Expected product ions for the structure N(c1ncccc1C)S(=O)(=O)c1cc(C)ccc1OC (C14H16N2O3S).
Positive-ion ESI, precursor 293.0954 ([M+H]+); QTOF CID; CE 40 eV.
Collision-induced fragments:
# Short (below 5%)
103.0551; 197.1074
# Medium (5-30%)
77.0397; 80.0506; 81.0585; 93.0712; 107.0615; 109.0675; 137.0604; 212.0950
# Tall (above 30% of base peak)
91.0551; 108.0690
Ion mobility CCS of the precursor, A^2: 163.2
